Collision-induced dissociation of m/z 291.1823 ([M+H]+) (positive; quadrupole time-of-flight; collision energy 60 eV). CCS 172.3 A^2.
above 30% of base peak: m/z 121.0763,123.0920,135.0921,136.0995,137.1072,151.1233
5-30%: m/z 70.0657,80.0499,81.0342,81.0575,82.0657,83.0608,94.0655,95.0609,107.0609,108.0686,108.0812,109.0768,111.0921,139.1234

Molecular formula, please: C15H22N4O2. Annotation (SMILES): CCc1nn(C)c(CC)c1CNC(=O)NCc1ccco1.
